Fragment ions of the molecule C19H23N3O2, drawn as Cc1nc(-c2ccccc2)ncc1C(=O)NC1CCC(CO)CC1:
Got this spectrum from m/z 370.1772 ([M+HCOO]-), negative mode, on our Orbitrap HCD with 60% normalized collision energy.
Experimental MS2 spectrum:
above 30% of base peak: [44.998 169.077 [C11H9N2-]]
5-30%: [41.998 [CNO-]]
